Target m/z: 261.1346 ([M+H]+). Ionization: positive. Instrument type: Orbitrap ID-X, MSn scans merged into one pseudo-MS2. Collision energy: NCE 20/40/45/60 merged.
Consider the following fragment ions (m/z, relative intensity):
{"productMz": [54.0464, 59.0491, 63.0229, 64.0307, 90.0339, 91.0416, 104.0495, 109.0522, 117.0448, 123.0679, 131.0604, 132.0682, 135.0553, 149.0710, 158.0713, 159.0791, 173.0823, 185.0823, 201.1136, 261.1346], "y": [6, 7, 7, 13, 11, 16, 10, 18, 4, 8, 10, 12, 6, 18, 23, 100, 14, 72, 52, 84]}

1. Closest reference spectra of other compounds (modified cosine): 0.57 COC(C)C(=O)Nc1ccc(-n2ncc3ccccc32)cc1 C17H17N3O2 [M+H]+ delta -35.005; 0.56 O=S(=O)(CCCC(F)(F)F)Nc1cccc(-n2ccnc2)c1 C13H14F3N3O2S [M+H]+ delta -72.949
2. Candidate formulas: C13H16N4O2 (0.0 ppm), C10H20ClF3N2 (+2.4 ppm), C8H17ClN8 (+3.3 ppm), C8H19F3N4S (-3.6 ppm), C8H16F4N4O (+5.0 ppm); 7 CHNOPSFCl formulas within 5 ppm
3. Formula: C13H16N4O2
4. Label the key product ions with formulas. 201.1136 C11H13N4+; 185.0823 C10H9N4+; 159.0791 C9H9N3+; 158.0713 C9H8N3+; 149.0710 C8H9N2O+
5. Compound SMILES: COC(C)C(=O)NCc1ccnc(-n2ccnc2)c1
